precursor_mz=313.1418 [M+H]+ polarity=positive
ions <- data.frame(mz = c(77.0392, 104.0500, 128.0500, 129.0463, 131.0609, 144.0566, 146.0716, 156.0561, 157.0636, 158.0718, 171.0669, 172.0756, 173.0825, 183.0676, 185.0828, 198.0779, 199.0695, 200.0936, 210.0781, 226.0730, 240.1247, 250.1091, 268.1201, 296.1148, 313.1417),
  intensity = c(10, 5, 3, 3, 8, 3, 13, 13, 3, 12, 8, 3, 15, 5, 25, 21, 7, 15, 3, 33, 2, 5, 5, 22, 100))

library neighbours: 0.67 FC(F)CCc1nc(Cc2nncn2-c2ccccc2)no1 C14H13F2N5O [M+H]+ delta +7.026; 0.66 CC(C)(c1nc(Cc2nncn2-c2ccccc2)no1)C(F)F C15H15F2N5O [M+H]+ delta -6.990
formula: C15H16N6O2
precursor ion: C15H17N6O2+
smiles: CC(C)(C(N)=O)c1nc(Cc2nncn2-c2ccccc2)no1
name: 2-methyl-2-{3-[(4-phenyl-4H-1,2,4-triazol-3-yl)methyl]-1,2,4-oxadiazol-5-yl}propanamide
instrument: Bruker timsTOF Pro 2
collision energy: 20/40/60 eV combined
ccs: 172.7
